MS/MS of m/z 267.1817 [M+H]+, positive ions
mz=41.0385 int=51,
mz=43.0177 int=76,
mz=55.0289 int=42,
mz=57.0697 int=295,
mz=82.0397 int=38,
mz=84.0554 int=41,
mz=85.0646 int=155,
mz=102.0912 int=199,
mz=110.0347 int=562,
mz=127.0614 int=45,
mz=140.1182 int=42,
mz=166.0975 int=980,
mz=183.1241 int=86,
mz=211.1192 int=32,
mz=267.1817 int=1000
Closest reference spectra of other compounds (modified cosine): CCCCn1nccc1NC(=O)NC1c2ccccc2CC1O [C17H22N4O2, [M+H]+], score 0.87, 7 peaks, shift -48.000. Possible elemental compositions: C13H22N4O2 (+0.6 ppm), C10H23FN4O3 (-3.7 ppm), C8H23ClN8 (+3.8 ppm). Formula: C13H22N4O2. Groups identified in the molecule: urea; pyrazole. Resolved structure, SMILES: CC(C)Cn1cc(NC(=O)NC2(C)CCOC2)cn1. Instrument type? Orbitrap ID-X. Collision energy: stepped or merged NCE 20/30/60.
